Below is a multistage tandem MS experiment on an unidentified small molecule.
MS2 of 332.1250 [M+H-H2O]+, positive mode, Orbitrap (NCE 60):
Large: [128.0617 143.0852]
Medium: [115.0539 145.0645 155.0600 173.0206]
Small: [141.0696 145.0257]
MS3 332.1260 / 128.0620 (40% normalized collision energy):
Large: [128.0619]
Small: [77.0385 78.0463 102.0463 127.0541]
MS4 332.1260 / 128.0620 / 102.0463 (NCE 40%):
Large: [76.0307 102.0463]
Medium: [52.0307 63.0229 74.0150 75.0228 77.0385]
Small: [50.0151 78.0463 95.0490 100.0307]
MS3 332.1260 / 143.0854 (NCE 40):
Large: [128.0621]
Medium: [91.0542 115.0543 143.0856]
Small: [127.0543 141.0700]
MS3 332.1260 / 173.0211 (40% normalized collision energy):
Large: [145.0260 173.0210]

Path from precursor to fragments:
C19H17F3NO+, minus C9H9F3NO gives C10H8+, minus C2H2 gives C8H6+
C19H17F3NO+, minus C8H6F3NO gives C11H11+
C19H17F3NO+, minus C11H13N gives C8H4F3O+
Formula	C19H18F3NO2
Smiles	O=C(NCC1(O)CCc2ccccc2C1)c1ccccc1C(F)(F)F
